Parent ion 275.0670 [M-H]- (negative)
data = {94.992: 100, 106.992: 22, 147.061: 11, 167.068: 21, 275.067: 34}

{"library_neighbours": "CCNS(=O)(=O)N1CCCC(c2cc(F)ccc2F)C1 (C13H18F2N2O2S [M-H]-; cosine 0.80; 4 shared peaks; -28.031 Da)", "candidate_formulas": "C11H14F2N2O2S (-0.5 ppm), C13H18ClFOS (-3.0 ppm), C14H13FN2OS (+3.7 ppm), C16H14ClFO (+9.3 ppm); 39 CHNOPSFCl formulas within 10 ppm", "formula": "C11H14F2N2O2S", "groups": "sulfonamide, benzene ring, piperidine, aryl fluoride", "smiles": "NS(=O)(=O)N1CCCC(c2cc(F)ccc2F)C1", "instrument": "Bruker timsTOF Pro 2", "collision_energy": "20 eV", "ccs": "158.8"}
